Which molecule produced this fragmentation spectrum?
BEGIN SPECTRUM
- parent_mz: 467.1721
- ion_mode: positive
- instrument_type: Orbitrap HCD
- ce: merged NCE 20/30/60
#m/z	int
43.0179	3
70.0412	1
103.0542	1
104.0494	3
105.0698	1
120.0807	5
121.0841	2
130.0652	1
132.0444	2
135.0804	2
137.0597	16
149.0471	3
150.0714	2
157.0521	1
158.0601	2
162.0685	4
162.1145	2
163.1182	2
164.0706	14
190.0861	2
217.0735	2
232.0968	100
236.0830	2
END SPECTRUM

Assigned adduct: [M+H]+. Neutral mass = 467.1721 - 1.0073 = 466.1648 Da.
Taking C24H23FN4O5 from the 146 candidates at 5 ppm (-0.9 ppm error, RDBE 15).
How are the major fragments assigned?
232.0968 C13H14NO3+, loss of C11H10FN3O2
137.0597 C8H9O2+, loss of C16H15FN4O3
Fragments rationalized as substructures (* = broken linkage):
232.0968 *Cc1nc(-c2cccc(OC)c2OC)oc1C
137.0597 *c1cccc(OC)c1OC
Match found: C24H23FN4O5 / COc1cccc(-c2nc(COC(=O)c3nnn(-c4ccc(C)c(F)c4)c3C)c(C)o2)c1OC
